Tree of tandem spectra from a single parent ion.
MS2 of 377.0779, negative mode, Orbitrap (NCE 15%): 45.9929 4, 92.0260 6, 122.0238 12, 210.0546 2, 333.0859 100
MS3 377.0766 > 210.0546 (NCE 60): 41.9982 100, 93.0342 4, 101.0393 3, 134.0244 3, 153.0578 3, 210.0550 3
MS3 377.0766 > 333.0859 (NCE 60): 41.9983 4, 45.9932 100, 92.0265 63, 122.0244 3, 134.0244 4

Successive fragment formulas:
C20H13N2O6- -(C7H5NO4)-> C13H8NO2-
C20H13N2O6- -(CO2)-> C19H13N2O4-
What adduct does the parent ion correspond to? [M-H]-
Which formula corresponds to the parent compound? C20H14N2O6
Chemotaxonomic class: Benzenoids > Benzene and substituted derivatives > Anilides
Identify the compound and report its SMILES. O=C(Nc1ccc(Oc2ccccc2)cc1)c1cccc([N+](=O)[O-])c1C(=O)O
